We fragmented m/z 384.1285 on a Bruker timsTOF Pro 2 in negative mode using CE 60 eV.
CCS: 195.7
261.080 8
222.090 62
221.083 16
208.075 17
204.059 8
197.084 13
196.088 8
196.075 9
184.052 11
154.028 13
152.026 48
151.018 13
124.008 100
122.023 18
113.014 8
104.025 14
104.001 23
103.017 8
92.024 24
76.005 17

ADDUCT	[M-H]-
NEUTRAL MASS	385.1362
CANDIDATE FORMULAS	C16H18F3N5O3 (-1.0 ppm), C11H22ClF2N9S (-4.6 ppm), C19H23N5S2 (-9.6 ppm); 111 CHNOPSFCl formulas within 10 ppm
FORMULA	C16H18F3N5O3
PRECURSOR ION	C16H17F3N5O3-
FRAGMENTS	222.090 C10H12N3O3-; 208.075 C9H10N3O3-; 152.026 C6H3FN3O-; 104.001 C5N2O-; 92.024 C4H2N3-
RDBE	9
SMILES	O=C(NC1(c2nc(C3CC3)no2)CCOCC1)c1ccnn1CC(F)(F)F
NAME	N-[4-(3-cyclopropyl-1,2,4-oxadiazol-5-yl)oxan-4-yl]-1-(2,2,2-trifluoroethyl)-1H-pyrazole-5-carboxamide
